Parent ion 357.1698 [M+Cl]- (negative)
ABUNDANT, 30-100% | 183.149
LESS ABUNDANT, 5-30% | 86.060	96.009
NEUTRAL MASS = 322.2005
FORMULA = C16H26N4O3
PRECURSOR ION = C16H26ClN4O3-
SMILES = Cc1noc(C)c1NC(=O)N1CCCC(CNC(=O)C(C)C)C1
INSTRUMENT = Orbitrap ID-X
COLLISION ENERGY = 60% (normalized)
